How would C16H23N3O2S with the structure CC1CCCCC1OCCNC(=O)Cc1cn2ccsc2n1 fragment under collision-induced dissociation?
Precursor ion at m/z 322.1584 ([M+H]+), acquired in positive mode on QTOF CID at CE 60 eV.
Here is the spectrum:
strong (>30%): 137.017 [C6H5N2S+]
medium (5-30%): 111.002 139.015 165.012 [C7H5N2OS+]
weak (<5%): 110.006 164.028 [C7H6N3S+]
CCS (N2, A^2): 185.0
